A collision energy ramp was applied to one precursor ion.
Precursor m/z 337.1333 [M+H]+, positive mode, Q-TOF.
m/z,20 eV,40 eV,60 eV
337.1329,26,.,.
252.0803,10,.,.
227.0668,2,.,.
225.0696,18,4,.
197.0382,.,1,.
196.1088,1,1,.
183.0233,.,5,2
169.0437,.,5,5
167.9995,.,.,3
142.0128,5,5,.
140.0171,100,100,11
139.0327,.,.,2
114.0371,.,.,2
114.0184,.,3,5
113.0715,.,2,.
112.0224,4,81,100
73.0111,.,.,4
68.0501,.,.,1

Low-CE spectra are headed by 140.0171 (C6H6NOS+); high-CE spectra are headed by 112.0224 (C5H6NS+).
Formula	C15H20N4O3S
Smiles	CCc1ncc(C(=O)N2CCOCC2c2nnc(C(C)C)o2)s1
